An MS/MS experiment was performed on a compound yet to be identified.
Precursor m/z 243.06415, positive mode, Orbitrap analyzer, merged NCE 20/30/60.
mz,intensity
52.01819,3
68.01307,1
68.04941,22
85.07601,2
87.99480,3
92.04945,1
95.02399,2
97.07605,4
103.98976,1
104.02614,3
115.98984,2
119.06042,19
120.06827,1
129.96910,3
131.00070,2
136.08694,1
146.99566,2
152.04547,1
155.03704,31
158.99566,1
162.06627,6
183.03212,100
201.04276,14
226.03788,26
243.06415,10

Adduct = [M+H]+
Neutral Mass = 242.0571
Precursor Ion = C9H12ClN4O2+
Fragments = 226.03788 C9H9ClN3O2+, 201.04276 C8H10ClN2O2+, 183.03212 C8H8ClN2O+, 162.06627 C8H8N3O+, 68.04941 C4H6N+
Neutral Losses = H3N (ammonia) to 226.03788
Formula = C9H11ClN4O2
Class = Pyrimidines and pyrimidine derivatives
Groups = pyrimidine; aryl chloride
Name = Tipiracil
Smiles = N=C1CCCN1Cc1nc(O)nc(O)c1Cl
